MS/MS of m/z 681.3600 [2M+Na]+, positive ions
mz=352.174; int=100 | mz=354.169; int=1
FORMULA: C17H23N5O2
PRECURSOR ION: C34H46N10NaO4+
FRAGMENTS: 352.174 C17H23N5NaO2+
INSTRUMENT: Bruker timsTOF Pro 2
COLLISION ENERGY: 20 eV
CCS: 253.5
